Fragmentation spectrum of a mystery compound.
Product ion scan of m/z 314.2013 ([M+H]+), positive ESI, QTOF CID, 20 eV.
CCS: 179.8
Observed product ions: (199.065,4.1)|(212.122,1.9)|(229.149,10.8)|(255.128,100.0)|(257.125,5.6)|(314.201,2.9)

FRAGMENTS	255.128 C11H19N4OS+, 229.149 C10H21N4S+, 199.065 C7H11N4OS+
FORMULA	C14H27N5OS
SMILES	CSc1nnc(CCCNC(=O)NC(C)C)n1CC(C)C
